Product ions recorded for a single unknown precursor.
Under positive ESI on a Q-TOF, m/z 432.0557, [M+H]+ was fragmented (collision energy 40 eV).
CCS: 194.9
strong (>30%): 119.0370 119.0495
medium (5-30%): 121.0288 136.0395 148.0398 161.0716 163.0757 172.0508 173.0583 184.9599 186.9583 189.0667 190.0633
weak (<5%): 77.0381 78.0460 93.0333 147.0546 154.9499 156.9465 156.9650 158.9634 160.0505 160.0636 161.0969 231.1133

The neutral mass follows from [M+H]+ as 432.0557 - 1.0073 = 431.0484 Da.
Elemental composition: C19H18BrN3O4, +0.8 ppm, RDBE 12.
Annotated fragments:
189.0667 C10H9N2O2+, loss of C9H10BrNO2
184.9599 C7H6BrO+, loss of C12H13N3O3
172.0508 C9H6N3O+, loss of C10H13BrO3
119.0495 C8H7O+, loss of C11H12BrN3O3
119.0370 C7H5NO+, loss of C12H14BrN2O3
This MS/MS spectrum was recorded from CC(C)Oc1ccc(-c2nonc2NC(=O)COc2ccc(Br)cc2)cc1, which has the formula C19H18BrN3O4.
